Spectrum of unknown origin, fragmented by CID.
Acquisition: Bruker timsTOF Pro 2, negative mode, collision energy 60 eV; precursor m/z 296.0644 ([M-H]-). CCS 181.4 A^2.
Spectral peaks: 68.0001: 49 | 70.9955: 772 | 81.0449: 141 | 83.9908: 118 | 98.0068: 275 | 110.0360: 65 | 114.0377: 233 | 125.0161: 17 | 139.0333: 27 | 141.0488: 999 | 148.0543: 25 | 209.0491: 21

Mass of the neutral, [M-H]- basis: 296.0644 + 1.0073 = 297.0717 Da
Elemental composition C11H15N5OS2 (-0.4 ppm, RDBE 7), picked from 44 formulas within 10 ppm.
Formulas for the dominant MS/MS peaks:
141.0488 C6H9N2S-, loss of C5H5N3OS
114.0377 C5H8NS-, loss of C6H6N4OS
98.0068 C4H4NS-, loss of C7H10N4OS
83.9908 C3H2NS-, loss of C8H12N4OS
Product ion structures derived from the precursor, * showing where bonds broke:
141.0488 *N(C)Cc1scnc1C
114.0377 *Cc1scnc1C
98.0068 *c1scnc1C
83.9908 *c1ncsc1*
Formula C11H15N5OS2 - structure CCc1nnc(NC(=O)N(C)Cc2scnc2C)s1.
